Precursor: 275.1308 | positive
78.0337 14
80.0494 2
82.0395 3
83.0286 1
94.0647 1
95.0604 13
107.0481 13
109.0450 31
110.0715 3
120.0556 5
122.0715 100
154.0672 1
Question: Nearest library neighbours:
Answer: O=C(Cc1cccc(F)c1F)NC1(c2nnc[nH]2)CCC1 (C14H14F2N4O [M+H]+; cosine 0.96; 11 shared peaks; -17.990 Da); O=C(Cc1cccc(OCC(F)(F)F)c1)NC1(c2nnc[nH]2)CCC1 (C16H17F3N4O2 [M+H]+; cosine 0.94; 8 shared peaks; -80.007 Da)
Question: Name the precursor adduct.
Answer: [M+H]+
Question: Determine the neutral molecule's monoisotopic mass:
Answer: 274.1230
Question: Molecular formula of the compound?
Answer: C14H15FN4O
Question: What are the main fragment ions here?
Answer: 122.0715 C6H8N3+, 120.0556 C6H6N3+, 109.0450 C7H6F+, 82.0395 C3H4N3+, 78.0337 C5H4N+
Question: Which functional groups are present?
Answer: amide, benzene ring, aryl fluoride
Question: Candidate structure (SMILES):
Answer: c1cc(CC(=O)NC2(c3nnc[nH]3)CCC2)ccc1F
Question: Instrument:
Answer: Bruker timsTOF Pro 2
Question: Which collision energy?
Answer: 40 eV
Question: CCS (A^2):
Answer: 162.7
